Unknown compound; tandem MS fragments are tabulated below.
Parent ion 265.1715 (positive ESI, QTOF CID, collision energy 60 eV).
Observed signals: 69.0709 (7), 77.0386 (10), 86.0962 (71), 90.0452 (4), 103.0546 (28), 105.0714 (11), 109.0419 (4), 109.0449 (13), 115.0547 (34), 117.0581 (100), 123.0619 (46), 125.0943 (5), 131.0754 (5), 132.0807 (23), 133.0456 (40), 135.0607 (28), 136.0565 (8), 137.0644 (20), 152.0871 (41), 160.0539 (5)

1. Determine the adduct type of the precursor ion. [M+H]+
2. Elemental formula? C15H21FN2O
3. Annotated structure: CCCCC(N)C(=O)N1CCc2c(F)cccc2C1
